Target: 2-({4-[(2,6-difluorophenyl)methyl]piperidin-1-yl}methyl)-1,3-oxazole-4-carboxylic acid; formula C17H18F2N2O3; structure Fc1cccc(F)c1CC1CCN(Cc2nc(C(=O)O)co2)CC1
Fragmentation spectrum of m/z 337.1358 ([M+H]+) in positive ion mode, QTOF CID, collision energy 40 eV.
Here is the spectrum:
Ion m/z	Abund
224.1254	100
127.0363	19
70.0656	7
97.0898	2
181.0830	2
CCS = 180.9
